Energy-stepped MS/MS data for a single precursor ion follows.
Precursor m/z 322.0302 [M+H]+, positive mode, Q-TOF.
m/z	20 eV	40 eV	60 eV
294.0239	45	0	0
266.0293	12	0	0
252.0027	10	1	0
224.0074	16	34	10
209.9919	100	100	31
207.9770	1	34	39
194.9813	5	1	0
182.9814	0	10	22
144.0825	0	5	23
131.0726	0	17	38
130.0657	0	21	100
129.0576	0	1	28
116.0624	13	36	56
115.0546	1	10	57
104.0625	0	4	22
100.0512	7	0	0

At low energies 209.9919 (C9H9BrN+) dominates the spectrum; 130.0657 (C9H8N+) does so at high energies.
Fragment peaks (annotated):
252.0027 C11H11BrNO+, 224.0074 C10H11BrN+, 209.9919 C9H9BrN+, 207.9770 C9H7BrN+, 182.9814 C8H8Br+, 144.0825 C10H10N+, 130.0657 C9H8N+, 129.0576 C9H7N+
Best-fit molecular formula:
C12H12BrN5O
Please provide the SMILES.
c12cccc(Br)c1CN(C(=O)Cn1cnnn1)CC2
